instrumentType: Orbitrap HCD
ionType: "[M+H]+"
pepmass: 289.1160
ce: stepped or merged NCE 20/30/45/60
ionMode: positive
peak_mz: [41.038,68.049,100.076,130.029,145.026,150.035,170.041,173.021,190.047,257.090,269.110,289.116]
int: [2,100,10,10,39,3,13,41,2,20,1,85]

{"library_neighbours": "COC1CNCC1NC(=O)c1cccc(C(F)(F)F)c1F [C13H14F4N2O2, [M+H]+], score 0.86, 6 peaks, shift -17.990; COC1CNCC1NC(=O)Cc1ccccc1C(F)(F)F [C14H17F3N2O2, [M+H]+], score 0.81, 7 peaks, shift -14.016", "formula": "C13H15F3N2O2", "fragments": "257.090 C12H12F3N2O+; 173.021 C8H4F3O+; 170.041 C8H6F2NO+; 145.026 C7H4F3+; 68.049 C4H6N+", "groups": "amide, methoxy, secondary amine, benzene ring, pyrrolidine, trifluoromethyl", "smiles": "COC1CNCC1NC(=O)c1ccccc1C(F)(F)F"}
